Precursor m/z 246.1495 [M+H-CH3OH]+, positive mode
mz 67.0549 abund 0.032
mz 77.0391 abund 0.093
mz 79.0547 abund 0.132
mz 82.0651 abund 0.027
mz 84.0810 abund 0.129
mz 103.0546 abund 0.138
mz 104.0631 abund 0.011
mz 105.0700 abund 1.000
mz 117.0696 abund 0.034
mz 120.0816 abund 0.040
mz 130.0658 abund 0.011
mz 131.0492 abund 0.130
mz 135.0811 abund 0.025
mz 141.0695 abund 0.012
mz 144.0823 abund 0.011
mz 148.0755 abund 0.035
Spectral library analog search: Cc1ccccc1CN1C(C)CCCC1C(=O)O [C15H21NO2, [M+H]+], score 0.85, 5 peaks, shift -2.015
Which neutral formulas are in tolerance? C13H24FNO4 (-1.8 ppm), C16H23NO3 (+2.3 ppm), C14H20FN5 (-6.6 ppm); 9 CHNOPSFCl formulas within 10 ppm
Q: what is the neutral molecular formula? C16H23NO3
Exercise: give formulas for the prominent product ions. 105.0700 C8H9+; 103.0546 C8H7+; 79.0547 C6H7+
Any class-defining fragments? 77.0391 = phenyl
Q: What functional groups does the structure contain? amide, methoxy, benzene ring
Annotation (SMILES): COCc1cccc(CC(=O)NC2CCC2COC)c1
Instrument: Bruker timsTOF Pro 2
CE: 40 eV
